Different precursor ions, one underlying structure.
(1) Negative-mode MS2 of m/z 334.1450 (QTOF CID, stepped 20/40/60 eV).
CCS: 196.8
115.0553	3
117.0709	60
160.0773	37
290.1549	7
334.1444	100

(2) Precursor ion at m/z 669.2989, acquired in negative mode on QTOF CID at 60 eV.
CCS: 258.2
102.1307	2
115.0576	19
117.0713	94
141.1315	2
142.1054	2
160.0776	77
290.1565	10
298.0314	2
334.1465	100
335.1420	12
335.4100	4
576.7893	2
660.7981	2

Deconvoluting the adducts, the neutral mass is 335.1523 from 334.1450 as [M-H]-; 335.1531 from 669.2989 as [2M-H]-.
FORMULA: C21H21NO3
FRAGMENTS: from the [2M-H]- precursor, 334.1465 C21H20NO3-, 290.1565 C20H20NO-, 160.0776 C10H10NO-, 117.0713 C9H9-, 115.0576 C9H7-
SMILES: O=C(O)C1CN(C(=O)c2cccc3c2CCC3)CC1c1ccccc1
